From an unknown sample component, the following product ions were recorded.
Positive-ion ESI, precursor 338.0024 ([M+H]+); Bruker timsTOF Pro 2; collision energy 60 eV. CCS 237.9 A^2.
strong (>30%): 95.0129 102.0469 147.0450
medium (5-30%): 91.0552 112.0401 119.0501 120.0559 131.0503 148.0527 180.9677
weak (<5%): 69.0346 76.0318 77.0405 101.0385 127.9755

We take [M+H]+, so the intact neutral weighs 338.0024 - 1.0073 = 336.9951 Da.
Elemental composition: C14H12BrNO4, +0.5 ppm, RDBE 9.
Peak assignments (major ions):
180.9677 C8H6Br+, loss of C6H7NO4
148.0527 C9H8O2+, loss of C5H5BrNO2
147.0450 C9H7O2+, loss of C5H6BrNO2
131.0503 C9H7O+, loss of C5H6BrNO3
120.0559 C8H8O+, loss of C6H5BrNO3
119.0501 C8H7O+, loss of C6H6BrNO3
112.0401 C5H6NO2+, loss of C9H7BrO2
102.0469 C8H6+, loss of C6H7BrNO4
95.0129 C5H3O2+, loss of C9H10BrNO2
The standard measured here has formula C14H12BrNO4 and structure CC(NC(=O)c1ccco1)(C(=O)O)c1cccc(Br)c1.
